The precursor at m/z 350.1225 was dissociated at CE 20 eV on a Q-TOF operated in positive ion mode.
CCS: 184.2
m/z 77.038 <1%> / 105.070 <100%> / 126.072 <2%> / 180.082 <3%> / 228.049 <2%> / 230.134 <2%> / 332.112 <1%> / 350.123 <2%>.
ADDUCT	[M+H]+
CANDIDATE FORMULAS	C11H26ClFN3O2PS (-1.1 ppm), C18H20FNO3S (+1.2 ppm), C10H24FN3O5S2 (+3.1 ppm), C10H25ClFN5OS2 (-6.0 ppm), C13H23N3O4S2 (+6.4 ppm); 81 CHNOPSFCl formulas within 10 ppm
FORMULA	C18H20FNO3S
FRAGMENTS	180.082 C10H11FNO+, 105.070 C8H9+
SMILES	Cc1cccc(CS(=O)(=O)CCC(=O)Nc2cc(C)ccc2F)c1
NAME	N-(2-fluoro-5-methylphenyl)-3-[(3-methylphenyl)methanesulfonyl]propanamide
